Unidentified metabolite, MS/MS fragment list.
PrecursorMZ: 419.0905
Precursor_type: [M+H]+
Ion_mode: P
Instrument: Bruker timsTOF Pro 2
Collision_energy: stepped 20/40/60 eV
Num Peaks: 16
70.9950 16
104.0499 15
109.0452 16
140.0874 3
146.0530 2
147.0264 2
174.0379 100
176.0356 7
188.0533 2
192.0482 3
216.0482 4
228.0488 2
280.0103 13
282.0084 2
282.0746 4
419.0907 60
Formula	C20H19FN2O3S2
Smiles	CN(Cc1cccc(F)c1)C(=O)CS(=O)(=O)Cc1csc(-c2ccccc2)n1
